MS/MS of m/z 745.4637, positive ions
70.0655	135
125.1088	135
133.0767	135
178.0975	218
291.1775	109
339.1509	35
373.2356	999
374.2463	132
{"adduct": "[2M+H]+", "formula": "C19H28N6O2", "fragments": "373.2356 C19H29N6O2+, 178.0975 C9H12N3O+, 70.0655 C4H8N+", "smiles": "CC(NC(=O)N1CCCC1c1cnn(C)c1)c1nc(C2CCCCC2)no1", "instrument": "Bruker timsTOF Pro 2", "collision_energy": "stepped 20/40/60 eV", "ccs": "261.2"}
